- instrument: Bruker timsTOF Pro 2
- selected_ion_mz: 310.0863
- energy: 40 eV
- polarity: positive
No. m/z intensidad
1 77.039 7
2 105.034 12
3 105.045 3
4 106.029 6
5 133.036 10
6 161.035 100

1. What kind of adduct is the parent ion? [M+H]+
2. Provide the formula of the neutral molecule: C13H15N3O4S
3. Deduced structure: O=C(NCC1CCS(=O)(=O)C1)c1cc(-c2ccco2)[nH]n1
